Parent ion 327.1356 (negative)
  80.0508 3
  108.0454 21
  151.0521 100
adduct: [M-H]-
formula: C18H20N2O4
groups: carboxylic acid, amide, benzene ring, pyridine
smiles: O=C(O)C(CC)(CNC(=O)c1ccn(C)c(=O)c1)c1ccccc1
instrument: Bruker timsTOF Pro 2
collision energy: 40 eV
ccs: 181.5
